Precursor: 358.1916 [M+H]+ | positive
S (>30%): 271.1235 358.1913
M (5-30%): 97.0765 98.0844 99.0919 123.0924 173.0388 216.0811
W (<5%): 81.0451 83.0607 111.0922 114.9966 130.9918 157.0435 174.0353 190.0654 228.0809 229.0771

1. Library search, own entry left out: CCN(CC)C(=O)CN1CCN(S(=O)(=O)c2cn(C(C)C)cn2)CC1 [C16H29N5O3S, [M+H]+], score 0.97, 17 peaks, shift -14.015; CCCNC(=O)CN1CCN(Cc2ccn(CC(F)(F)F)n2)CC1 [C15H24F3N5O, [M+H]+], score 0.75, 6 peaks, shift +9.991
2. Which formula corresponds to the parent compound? C15H27N5O3S
3. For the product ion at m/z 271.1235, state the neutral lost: C4H9NO
4. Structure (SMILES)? CC(C)NC(=O)CN1CCN(S(=O)(=O)c2cn(C(C)C)cn2)CC1
5. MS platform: Bruker timsTOF Pro 2
6. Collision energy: stepped 20/40/60 eV
7. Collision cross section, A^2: 187.8
